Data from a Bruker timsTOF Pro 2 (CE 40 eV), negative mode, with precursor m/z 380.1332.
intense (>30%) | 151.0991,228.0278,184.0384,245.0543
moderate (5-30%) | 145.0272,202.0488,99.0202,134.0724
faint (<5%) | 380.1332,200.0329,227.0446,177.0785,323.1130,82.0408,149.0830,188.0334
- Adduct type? [M-H]-
- Exact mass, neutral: 381.1413
- Formula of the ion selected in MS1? C17H17F3N5O2-
- Which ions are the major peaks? 245.0543 C10H8F3N2O2-, 228.0278 C10H5F3NO2-, 184.0384 C9H5F3N-, 151.0991 C7H11N4-, 145.0272 C7H4F3-
- Identify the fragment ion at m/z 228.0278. C10H5F3NO2-
- The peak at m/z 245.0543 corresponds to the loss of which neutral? C7H9N3
- Write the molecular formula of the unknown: C17H18F3N5O2
- Double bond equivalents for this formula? 10
- Does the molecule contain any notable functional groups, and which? amide, benzene ring, piperidine, trifluoromethyl
- SMILES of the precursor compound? c1cc(C(F)(F)F)ccc1C(=O)NCC(=O)N1CCCCC1c1nc[nH]n1
